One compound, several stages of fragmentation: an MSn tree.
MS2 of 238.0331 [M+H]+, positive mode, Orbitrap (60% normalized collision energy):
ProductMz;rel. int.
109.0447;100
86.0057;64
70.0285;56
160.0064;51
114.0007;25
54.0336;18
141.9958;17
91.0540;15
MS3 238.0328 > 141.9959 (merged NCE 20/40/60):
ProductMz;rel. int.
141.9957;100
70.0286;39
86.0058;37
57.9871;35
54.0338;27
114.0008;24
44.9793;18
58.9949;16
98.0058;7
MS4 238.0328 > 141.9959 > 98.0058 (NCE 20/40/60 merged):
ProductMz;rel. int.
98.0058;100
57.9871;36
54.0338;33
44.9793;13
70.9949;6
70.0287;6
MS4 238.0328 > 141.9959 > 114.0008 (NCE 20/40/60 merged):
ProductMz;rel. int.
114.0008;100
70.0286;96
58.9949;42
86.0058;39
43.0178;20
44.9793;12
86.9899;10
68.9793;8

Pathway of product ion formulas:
C11H9FNO2S+ -(C6H5F)-> C5H4NO2S+ -(CO2)-> C4H4NS+
C11H9FNO2S+ -(C6H5F)-> C5H4NO2S+ -(CO)-> C4H4NOS+
Elemental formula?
C11H8FNO2S
Can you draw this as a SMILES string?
c1cc(Cc2ncc(C(=O)O)s2)ccc1F
